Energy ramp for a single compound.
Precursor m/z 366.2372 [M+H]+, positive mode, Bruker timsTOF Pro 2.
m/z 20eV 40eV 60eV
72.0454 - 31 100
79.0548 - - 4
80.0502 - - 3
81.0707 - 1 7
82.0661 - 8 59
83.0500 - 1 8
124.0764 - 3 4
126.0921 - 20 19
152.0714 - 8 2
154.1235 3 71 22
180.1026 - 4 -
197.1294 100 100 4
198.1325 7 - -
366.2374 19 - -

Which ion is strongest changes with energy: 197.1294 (C10H17N2O2+) at the low end, 72.0454 (C3H6NO+) at the high end.
{"fragments": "197.1294 C10H17N2O2+; 154.1235 C9H16NO+; 126.0921 C7H12NO+; 82.0661 C5H8N+; 72.0454 C3H6NO+", "formula": "C17H30F3N3O2", "smiles": "CN(C)C(=O)CC1CCN(C(=O)NC(CC(C)(C)C)C(F)(F)F)CC1"}
